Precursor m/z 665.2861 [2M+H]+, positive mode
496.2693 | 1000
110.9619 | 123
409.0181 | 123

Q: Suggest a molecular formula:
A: C17H21ClN4O
Q: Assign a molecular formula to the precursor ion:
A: C34H43Cl2N8O2+
Q: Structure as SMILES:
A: Cn1cnnc1C1CCN(C(=O)C(C)(C)c2ccccc2Cl)C1
Q: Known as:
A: 2-(2-chlorophenyl)-2-methyl-1-[3-(4-methyl-4H-1,2,4-triazol-3-yl)pyrrolidin-1-yl]propan-1-one
Q: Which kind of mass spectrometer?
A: Bruker timsTOF Pro 2
Q: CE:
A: stepped 20/40 eV
Q: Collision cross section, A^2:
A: 273.6
